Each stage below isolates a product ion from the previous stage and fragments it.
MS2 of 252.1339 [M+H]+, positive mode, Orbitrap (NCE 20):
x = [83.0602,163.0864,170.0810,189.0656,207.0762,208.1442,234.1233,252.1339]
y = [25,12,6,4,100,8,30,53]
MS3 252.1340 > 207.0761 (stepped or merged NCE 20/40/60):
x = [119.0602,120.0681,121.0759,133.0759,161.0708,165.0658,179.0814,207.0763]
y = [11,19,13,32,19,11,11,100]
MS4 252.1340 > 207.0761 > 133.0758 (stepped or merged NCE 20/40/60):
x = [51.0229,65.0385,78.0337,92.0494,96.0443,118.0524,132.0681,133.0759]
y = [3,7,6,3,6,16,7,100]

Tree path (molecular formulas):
C12H18N3O3+ -(C2H7N)-> C10H11N2O3+ -(C2H2O3)-> C8H9N2+
Q: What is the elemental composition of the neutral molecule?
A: C12H17N3O3
Q: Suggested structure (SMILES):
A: CCN1C(=O)CCC(C(=O)O)C1c1nccn1C
